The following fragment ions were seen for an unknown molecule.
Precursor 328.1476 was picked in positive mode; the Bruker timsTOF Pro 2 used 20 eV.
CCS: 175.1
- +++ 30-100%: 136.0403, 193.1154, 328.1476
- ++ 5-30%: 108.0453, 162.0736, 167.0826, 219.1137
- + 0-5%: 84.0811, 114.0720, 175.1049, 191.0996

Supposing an [M+H]+ ion, M works out to 328.1476 - 1.0073 = 327.1403 Da.
Candidates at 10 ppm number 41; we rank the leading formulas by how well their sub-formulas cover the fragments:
C8H19F2N9OS +0.6 ppm, 100%
C12H20F3N3O4 -0.8 ppm, 100%
C13H24F2NO4P -2.4 ppm, 100%
C15H19F2N3O3 +2.7 ppm, 100%
Explained-intensity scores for C15H19F2N3O3 and C12H20F3N3O4 are indistinguishable; the molecular formula is C15H19F2N3O3 (+2.7 ppm, RDBE 7).
The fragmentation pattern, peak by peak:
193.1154 C8H15F2N2O+, loss of C7H5NO2
162.0736 C7H10F2NO+, loss of C8H10N2O2
These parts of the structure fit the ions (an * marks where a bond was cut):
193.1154 *N(C)C1CC(NC(=O)C(C)(F)F)C1
162.0736 *C1CC(NC(=O)C(C)(F)F)C1
Answer: C15H19F2N3O3, CN(C(=O)c1conc1C1CC1)C1CC(NC(=O)C(C)(F)F)C1
